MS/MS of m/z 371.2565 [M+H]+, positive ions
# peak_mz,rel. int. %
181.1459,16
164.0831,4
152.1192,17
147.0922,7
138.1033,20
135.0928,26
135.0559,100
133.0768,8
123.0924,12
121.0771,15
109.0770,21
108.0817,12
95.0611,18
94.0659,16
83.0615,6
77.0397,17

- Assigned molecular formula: C20H30N6O
- Key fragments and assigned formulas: 181.1459 C9H17N4+; 152.1192 C8H14N3+; 138.1033 C7H12N3+; 135.0928 C8H11N2+; 135.0559 C7H7N2O+; 109.0770 C6H9N2+; 95.0611 C5H7N2+; 94.0659 C6H8N+
- Enter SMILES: Cn1cncc1C1CNCC1CNC(=O)c1cc(C2CC2)n(C(C)(C)C)n1
- Which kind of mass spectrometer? Bruker timsTOF Pro 2
- Collision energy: 60 eV
- Collision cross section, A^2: 199.0
